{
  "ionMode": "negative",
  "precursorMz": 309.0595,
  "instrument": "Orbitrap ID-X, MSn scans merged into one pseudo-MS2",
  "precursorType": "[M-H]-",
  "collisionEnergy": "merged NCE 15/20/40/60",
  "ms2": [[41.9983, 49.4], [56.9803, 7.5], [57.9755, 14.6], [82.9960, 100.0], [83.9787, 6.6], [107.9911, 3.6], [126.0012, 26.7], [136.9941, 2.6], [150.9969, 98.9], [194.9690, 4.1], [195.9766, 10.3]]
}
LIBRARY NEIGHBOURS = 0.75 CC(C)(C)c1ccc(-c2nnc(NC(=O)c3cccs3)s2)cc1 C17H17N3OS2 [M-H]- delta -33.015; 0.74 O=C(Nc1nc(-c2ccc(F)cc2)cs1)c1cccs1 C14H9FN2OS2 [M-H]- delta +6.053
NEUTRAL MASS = 310.0671
FORMULA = C11H14N6OS2
GROUPS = amide; thiophene
SMILES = CCCCn1nnc(NC(=S)NC(=O)c2cccs2)n1
